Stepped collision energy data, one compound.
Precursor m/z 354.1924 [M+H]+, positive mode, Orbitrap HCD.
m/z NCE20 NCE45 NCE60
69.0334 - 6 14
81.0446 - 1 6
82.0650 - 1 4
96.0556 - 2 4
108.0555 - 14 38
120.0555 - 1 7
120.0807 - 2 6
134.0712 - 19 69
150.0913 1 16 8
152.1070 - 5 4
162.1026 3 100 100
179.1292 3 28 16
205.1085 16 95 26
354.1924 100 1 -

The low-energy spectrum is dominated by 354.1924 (C19H24N5O2+), the high-energy spectrum by 162.1026 (C9H12N3+).
Assign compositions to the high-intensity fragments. 205.1085 C10H13N4O+, 179.1292 C9H15N4+, 162.1026 C9H12N3+, 150.0913 C9H12NO+, 134.0712 C7H8N3+, 108.0555 C5H6N3+, 69.0334 C4H5O+. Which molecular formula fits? C19H23N5O2. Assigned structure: O=C(NC1CCCN(c2cccnn2)C1)C1CCOC1c1cccnc1.
